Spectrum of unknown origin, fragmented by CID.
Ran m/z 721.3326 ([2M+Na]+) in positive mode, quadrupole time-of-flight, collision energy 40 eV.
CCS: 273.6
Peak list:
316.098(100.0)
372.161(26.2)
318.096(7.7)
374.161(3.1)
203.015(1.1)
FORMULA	C19H27NO3S
SMILES	CC(C)CC(NC(=O)C1Cc2ccccc2S1)C(=O)OC(C)(C)C
